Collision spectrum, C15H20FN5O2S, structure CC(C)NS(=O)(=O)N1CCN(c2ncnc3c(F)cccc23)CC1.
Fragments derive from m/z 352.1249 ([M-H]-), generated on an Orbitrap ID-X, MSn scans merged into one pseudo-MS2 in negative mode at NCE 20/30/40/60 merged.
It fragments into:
tall: 231.1048, 188.0627, 161.0521, 162.0473
medium: 142.0411, 352.1242, 175.0551, 115.0303
short: 202.0659, 78.9734, 173.0394
